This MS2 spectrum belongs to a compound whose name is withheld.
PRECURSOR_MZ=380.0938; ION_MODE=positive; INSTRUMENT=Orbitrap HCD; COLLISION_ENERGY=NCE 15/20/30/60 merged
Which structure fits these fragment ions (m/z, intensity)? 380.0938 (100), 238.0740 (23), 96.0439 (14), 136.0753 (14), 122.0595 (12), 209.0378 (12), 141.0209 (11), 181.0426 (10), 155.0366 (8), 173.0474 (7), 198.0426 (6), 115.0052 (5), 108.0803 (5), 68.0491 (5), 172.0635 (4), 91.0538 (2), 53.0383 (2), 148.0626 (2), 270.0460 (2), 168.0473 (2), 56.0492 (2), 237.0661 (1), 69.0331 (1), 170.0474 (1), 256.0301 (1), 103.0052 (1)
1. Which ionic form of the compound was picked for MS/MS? [M+H]+
2. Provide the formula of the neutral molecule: C16H18ClN5O2S
3. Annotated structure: N1(C(=O)CC2CSc3ncc(C)c(=O)n32)CC(Cn2cc(Cl)cn2)C1
